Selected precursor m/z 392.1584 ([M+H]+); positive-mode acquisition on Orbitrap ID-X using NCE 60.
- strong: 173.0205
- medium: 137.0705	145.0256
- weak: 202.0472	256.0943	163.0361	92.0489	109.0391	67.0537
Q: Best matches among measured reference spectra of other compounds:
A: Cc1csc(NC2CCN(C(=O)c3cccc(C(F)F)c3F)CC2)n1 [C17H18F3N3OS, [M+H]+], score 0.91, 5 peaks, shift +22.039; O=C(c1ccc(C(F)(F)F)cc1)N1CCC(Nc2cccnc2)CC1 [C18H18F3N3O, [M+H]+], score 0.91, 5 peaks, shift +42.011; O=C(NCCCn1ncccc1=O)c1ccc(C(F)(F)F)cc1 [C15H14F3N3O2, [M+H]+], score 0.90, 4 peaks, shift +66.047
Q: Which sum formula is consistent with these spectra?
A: C20H20F3N3O2
Q: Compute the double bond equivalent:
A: 11
Q: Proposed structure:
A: O=C(c1cccc(C(F)(F)F)c1)N1CCC(n2nc(C3CC3)ccc2=O)CC1
